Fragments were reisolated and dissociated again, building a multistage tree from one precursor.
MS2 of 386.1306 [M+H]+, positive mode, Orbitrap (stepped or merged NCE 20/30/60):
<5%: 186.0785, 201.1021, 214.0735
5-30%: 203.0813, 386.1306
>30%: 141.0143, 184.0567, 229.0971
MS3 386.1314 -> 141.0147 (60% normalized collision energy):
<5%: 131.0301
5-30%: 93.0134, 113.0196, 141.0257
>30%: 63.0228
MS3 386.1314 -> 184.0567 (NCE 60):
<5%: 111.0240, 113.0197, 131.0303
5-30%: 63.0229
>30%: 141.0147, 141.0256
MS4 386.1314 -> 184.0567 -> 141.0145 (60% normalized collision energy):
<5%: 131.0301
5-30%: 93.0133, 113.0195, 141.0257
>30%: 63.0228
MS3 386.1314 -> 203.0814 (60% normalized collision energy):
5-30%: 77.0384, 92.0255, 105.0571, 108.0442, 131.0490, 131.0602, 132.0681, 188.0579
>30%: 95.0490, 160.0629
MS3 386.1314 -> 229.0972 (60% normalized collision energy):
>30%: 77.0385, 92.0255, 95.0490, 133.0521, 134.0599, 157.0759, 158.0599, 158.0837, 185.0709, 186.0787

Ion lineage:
C20H18F2N3O3+ -(C13H15N3O2)-> C7H3F2O+
C20H18F2N3O3+ -(C11H10N2O2)-> C9H8F2NO+ -(C2H5N)-> C7H3F2O+
C20H18F2N3O3+ -(C9H7F2NO)-> C11H11N2O2+
C20H18F2N3O3+ -(C7H5F2NO)-> C13H13N2O2+
Formula	C20H17F2N3O3
Smiles	c1(-c2ccc(OC)cc2)ccc(=O)n(CCNC(=O)c2c(F)cccc2F)n1
